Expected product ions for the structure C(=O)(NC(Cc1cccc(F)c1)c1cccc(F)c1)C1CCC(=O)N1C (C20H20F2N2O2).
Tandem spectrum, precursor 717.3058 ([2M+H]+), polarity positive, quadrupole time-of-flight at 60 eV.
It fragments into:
mass/charge,Relative intensity,Annotation
98.0600,0.67,C5H8NO+
121.0463,0.04,
143.0820,0.13,C6H11N2O2+
217.0826,1.00,C14H11F2+
